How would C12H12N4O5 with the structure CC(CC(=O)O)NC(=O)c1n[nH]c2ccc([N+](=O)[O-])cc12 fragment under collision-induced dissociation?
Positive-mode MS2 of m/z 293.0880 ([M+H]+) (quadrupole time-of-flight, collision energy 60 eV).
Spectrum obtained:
major: [144.0321]
moderate: [89.0263,116.0375,190.0241]
CCS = 168.3
